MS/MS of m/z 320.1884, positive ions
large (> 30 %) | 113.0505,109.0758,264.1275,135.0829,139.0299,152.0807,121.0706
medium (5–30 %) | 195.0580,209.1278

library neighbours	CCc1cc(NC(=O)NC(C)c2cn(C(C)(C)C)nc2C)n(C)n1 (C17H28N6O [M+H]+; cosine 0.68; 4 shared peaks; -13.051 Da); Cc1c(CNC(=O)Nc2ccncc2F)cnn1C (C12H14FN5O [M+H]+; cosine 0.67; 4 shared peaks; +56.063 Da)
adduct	[M+H]+
formula	C16H22FN5O
smiles	c1c(C(C)NC(=O)Nc2ccncc2F)c(C)nn1C(C)(C)C
instrument	Bruker timsTOF Pro 2
collision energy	20/40 eV combined
ccs	180.4
